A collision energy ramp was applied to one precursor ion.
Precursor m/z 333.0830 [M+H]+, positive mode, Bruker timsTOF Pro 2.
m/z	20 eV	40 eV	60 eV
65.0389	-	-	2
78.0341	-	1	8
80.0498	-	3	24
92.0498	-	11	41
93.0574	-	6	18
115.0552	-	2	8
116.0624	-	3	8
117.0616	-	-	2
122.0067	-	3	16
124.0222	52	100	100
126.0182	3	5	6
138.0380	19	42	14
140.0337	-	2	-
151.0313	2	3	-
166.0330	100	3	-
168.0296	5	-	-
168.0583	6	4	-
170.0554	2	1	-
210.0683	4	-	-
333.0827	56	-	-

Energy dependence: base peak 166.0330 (C8H8NOS+) at low CE -> 124.0222 (C6H6NS+) at high CE.
Fragments: 166.0330 C8H8NOS+; 138.0380 C7H8NS+; 124.0222 C6H6NS+; 122.0067 C6H4NS+; 93.0574 C6H7N+; 92.0498 C6H6N+; 80.0498 C5H6N+
Formula: C17H17ClN2OS
Smiles: O=C(CSCc1ccccn1)NC1CC1c1ccccc1Cl
